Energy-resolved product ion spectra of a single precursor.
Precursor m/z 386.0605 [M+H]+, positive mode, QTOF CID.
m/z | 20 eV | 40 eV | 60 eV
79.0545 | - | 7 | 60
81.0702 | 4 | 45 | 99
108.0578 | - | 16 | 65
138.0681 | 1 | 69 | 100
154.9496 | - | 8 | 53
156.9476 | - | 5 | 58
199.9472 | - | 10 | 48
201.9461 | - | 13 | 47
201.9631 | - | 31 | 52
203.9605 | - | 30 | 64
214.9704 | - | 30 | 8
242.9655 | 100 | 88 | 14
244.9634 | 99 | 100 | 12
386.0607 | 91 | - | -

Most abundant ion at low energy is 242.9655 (C9H8BrO3+); at high energy it is 138.0681 (C8H10O2+).
{"fragments": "242.9655 C9H8BrO3+; 214.9704 C8H8BrO2+; 201.9631 C7H7BrO2+; 199.9472 C7H5BrO2+; 154.9496 C6H4Br+; 138.0681 C8H10O2+; 108.0578 C7H8O+; 81.0702 C6H9+", "formula": "C16H20BrNO5", "smiles": "COc1cc(C(=O)NC2CCC(C(=O)O)CC2)cc(OC)c1Br"}
